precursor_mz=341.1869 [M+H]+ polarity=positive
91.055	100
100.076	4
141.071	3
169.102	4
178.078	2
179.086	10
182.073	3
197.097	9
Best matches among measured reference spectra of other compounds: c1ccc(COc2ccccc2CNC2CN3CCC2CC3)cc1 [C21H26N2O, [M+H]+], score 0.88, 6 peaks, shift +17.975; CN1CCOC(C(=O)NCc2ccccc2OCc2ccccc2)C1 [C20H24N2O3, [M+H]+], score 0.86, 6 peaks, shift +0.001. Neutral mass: 340.1787. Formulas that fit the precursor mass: C20H24N2O3 (+2.7 ppm), C20H24F4 (-5.3 ppm), C13H29FN4OS2 (+8.6 ppm); 42 CHNOPSFCl formulas within 10 ppm. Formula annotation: C20H24N2O3. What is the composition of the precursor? C20H25N2O3+. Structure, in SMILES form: COC1CC(C(N)=O)N(Cc2ccccc2OCc2ccccc2)C1. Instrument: Bruker timsTOF Pro 2. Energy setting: 40 eV. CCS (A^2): 175.7.
